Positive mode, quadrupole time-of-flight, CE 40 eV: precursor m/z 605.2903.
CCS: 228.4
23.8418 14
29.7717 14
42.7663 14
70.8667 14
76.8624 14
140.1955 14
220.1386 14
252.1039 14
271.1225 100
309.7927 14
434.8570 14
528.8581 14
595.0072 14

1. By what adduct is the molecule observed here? [2M+H]+
2. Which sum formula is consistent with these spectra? C12H22N4O3S
3. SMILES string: COC(C)CS(=O)(=O)N1CCCC(c2nncn2C)C1
4. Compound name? 1-(2-methoxypropanesulfonyl)-3-(4-methyl-4H-1,2,4-triazol-3-yl)piperidine
